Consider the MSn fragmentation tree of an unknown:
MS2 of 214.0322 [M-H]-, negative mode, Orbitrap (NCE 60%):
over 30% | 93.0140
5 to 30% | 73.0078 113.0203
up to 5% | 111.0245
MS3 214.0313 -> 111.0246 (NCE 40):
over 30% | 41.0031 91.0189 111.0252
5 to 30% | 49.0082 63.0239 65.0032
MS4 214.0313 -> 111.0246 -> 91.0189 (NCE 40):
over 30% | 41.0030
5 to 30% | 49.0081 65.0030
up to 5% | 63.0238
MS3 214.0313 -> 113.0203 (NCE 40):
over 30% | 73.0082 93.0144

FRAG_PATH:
C9H6F2NO3- -(C3H3NO3)-> C6H3F2-
What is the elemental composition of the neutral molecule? C9H7F2NO3
Name: 2-[(3,5-difluorophenyl)formamido]acetic acid
Write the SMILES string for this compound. N(CC(=O)O)C(=O)c1cc(F)cc(F)c1
